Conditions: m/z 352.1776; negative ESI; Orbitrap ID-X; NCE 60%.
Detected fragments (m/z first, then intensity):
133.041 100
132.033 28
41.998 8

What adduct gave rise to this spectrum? [M-H]-. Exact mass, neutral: 353.1852. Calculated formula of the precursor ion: C19H22N5O2-. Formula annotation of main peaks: 133.041 C7H5N2O-, 132.033 C7H4N2O-, 41.998 CNO-. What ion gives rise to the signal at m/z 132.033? C7H4N2O-. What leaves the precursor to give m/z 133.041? C12H17N3O. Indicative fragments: 41.998 = cyanate. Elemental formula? C19H23N5O2. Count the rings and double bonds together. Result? 11. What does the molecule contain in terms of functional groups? amide; benzene ring; piperidine; imidazole; pyrazole. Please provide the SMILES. CCn1nc(C)cc1C(=O)N1CCC(n2c(=O)[nH]c3ccccc32)CC1. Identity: 1-[1-(1-ethyl-3-methyl-1H-pyrazole-5-carbonyl)piperidin-4-yl]-2,3-dihydro-1H-1,3-benzodiazol-2-one.
